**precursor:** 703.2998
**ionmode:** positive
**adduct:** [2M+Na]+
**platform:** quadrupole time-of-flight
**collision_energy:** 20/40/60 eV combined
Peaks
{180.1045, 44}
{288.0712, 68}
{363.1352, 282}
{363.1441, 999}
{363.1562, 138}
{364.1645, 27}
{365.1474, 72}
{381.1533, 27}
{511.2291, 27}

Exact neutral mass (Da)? 340.1535. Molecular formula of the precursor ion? C36H40N8NaO6+. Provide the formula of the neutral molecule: C18H20N4O3. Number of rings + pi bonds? 11. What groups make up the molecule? amide; methoxy; benzene ring; pyrazole; pyrimidine. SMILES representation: COc1ccccc1CC(=O)NCc1c(C)nc2cc(=O)[nH]n2c1C.
